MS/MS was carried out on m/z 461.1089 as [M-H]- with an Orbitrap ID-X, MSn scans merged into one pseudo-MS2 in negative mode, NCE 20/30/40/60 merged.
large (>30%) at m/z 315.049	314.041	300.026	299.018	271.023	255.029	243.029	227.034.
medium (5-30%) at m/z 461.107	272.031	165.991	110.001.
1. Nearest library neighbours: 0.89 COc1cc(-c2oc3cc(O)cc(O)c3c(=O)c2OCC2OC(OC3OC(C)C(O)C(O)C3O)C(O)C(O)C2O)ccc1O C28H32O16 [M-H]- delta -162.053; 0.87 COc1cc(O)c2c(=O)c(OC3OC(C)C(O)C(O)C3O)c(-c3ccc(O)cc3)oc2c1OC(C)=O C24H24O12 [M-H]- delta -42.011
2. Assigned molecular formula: C22H22O11
3. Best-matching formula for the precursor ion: C22H21O11-
4. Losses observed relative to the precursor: C6H10O4 (an anhydro-deoxyhexose) to 315.049
5. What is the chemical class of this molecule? Phenylpropanoids and polyketides > Flavonoids > Flavonoid glycosides
6. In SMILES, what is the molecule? COc1cc(O)c2c(=O)c(OC3OC(C)C(O)C(O)C3O)c(-c3ccc(O)cc3)oc2c1O
